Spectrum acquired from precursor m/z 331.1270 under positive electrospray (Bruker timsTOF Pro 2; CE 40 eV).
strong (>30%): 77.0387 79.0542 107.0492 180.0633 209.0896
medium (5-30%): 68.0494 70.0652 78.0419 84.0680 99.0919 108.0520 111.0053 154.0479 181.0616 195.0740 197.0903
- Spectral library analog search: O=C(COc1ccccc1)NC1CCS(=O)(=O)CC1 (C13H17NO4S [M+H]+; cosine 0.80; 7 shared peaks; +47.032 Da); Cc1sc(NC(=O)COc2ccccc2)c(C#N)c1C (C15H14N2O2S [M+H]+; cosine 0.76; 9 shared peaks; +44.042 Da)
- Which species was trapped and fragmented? [M+H]+
- Formula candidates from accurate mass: C15H17F3N2O3 (+1.8 ppm), C13H14N8O3 (+2.5 ppm), C14H28Cl2O2S (+3.1 ppm), C15H23ClN2O2S (+8.6 ppm); 66 CHNOPSFCl formulas within 10 ppm
- Neutral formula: C15H17F3N2O3
- What's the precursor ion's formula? C15H18F3N2O3+
- What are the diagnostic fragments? 77.0387 = phenyl
- Deduced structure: O=C(COc1ccccc1)N1CCN(C(=O)CC(F)(F)F)CC1
